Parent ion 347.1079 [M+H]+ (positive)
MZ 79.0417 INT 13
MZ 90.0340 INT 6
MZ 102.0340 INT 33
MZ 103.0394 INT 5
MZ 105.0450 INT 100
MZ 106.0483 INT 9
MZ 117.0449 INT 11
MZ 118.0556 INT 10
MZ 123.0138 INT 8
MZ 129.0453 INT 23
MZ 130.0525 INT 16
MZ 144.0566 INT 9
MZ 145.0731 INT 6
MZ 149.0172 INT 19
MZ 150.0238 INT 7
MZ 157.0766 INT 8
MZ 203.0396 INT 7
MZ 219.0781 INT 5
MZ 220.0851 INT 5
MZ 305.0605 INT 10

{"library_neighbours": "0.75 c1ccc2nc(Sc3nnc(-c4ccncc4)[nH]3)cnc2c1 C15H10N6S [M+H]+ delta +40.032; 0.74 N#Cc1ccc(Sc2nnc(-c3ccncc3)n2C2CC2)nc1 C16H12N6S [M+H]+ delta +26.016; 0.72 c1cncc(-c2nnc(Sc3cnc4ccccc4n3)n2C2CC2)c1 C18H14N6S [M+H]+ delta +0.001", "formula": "C18H14N6S", "smiles": "C1CC1n1c(Sc2cnc3ccccc3n2)nnc1-c1ccncc1", "instrument": "Bruker timsTOF Pro 2", "collision_energy": "60 eV", "ccs": "180.7"}
